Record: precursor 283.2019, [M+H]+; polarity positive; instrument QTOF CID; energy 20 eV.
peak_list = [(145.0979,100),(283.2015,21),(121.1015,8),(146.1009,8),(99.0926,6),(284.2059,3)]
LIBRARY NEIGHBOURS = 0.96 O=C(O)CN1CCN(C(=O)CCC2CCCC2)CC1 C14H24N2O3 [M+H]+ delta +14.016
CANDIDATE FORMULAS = C15H26N2O3 (+1.0 ppm), C13H28F2N2S (+1.8 ppm), C8H23FN8O2 (+6.5 ppm), C13H23FN6 (-7.8 ppm); 11 CHNOPSFCl formulas within 10 ppm
FORMULA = C15H26N2O3
SMILES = O=C(O)CN1CCN(C(=O)CCC2CCCCC2)CC1
